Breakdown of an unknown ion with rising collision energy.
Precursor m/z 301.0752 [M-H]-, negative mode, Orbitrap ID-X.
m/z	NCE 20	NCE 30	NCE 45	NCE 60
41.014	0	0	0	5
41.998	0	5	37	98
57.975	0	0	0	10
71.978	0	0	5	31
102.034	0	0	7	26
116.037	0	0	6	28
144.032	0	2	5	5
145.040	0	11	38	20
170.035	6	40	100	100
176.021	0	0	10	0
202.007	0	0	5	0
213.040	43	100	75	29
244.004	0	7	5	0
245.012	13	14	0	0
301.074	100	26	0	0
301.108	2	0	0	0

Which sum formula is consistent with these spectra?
C14H14N4O2S
Please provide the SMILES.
C(CC)CSc1nc(=O)c2nc3ccccc3c(=O)n2[nH]1
